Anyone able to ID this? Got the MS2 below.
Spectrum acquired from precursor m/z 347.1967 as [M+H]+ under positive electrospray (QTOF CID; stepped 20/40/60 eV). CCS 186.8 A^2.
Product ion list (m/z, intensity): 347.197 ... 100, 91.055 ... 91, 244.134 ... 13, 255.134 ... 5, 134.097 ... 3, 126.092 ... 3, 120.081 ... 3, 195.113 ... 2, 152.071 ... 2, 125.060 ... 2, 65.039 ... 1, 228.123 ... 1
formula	C19H26N2O4
name	methyl (2S)-2-({7-benzyl-2-oxa-7-azaspiro[4.4]nonan-9-yl}formamido)propanoate
smiles	COC(=O)C(C)NC(=O)C1CN(Cc2ccccc2)CC12CCOC2
